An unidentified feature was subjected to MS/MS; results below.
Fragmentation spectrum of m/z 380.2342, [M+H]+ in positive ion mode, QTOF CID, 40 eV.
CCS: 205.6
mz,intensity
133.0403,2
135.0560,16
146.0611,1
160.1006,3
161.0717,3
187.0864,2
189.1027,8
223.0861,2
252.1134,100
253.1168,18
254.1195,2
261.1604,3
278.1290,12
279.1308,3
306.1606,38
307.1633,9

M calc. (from [M+H]+): 380.2342 - 1.0073 = 379.2269 Da
Neutral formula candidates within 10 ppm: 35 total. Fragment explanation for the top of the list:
C23H29N3O2 +2.5 ppm, 86%
C18H29F4N3O +5.9 ppm, 71%
C16H26FN9O +6.6 ppm, 86%
C19H25N9 +9.6 ppm, 74%
Candidate C23H29N3O2 preferred (+2.5 ppm, RDBE 11); candidates such as C16H26FN9O achieve the same coverage only with more heteroatom kinds.
Top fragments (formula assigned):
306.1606 C19H20N3O+, loss of C4H10O
278.1290 C17H16N3O+, loss of C6H14O
252.1134 C15H14N3O+, loss of C8H16O
189.1027 C11H13N2O+, loss of C12H17NO
161.0717 C9H9N2O+, loss of C14H21NO
135.0560 C7H7N2O+, loss of C16H23NO
Answer: C23H29N3O2, CC(C)COC1CCN(c2ccc(C(=O)N3CCc4ccccc43)cn2)CC1
